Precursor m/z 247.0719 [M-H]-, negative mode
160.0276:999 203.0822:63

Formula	C12H12N2O4
Precursor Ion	C12H11N2O4-
Fragments	203.0822 C11H11N2O2-, 160.0276 C8H4N2O2-
Groups	carboxylic acid, imide, pyridine
Smiles	CC(C)C(C(=O)O)N1C(=O)c2ccncc2C1=O
Instrument	Orbitrap ID-X, MSn scans merged into one pseudo-MS2
Collision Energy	stepped or merged NCE 15/20/40/60
